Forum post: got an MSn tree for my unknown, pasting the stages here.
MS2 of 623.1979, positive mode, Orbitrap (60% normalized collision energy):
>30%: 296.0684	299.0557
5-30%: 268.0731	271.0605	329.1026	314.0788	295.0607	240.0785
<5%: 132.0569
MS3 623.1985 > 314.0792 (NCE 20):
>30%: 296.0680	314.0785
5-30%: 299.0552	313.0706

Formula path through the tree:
C29H35O15+ -(C12H21O9)-> C17H14O6+
Question: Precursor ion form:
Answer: [M+H]+
Question: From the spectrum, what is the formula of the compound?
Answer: C29H34O15
Question: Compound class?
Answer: Phenylpropanoids and polyketides > Isoflavonoids > Isoflavonoid O-glycosides
Question: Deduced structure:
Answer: OC1COC(OC2C(Oc3cc(OC)c(OC)c4occ(-c5ccc(OC)cc5)c(=O)c34)OC(CO)C(O)C2O)C(O)C1O
